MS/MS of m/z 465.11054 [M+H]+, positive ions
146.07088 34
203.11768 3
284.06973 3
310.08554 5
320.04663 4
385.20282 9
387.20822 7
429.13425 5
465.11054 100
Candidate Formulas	C25H18F6S (-0.2 ppm), C22H18Cl2N8 (+0.2 ppm), C22H17ClF4N4O (+1.2 ppm), C23H26FO3PS2 (-2.7 ppm), C32H16O4 (-3.4 ppm); 200 CHNOPSFCl formulas within 5 ppm
Formula	C22H18Cl2N8
Precursor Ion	C22H19Cl2N8+
Fragments	429.13425 C22H18ClN8+, 310.08554 C16H13ClN5+, 146.07088 C8H8N3+
Rdbe	17
Class	Pyrimidines and pyrimidine derivatives
Smiles	c1(Cl)ccc(-c2nc(NCCNc3ccc(C#N)cn3)ncc2-c2ncc(C)[nH]2)c(Cl)c1
Instrument	Orbitrap ID-X
Collision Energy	NCE 20
